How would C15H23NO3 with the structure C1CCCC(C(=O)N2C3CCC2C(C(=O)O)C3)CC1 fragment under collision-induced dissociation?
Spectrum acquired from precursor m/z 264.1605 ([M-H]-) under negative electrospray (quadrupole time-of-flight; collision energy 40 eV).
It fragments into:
tall [30-100%]: 166.124,140.072. medium [5-30%]: 139.113. short [0-5%]: 140.108.
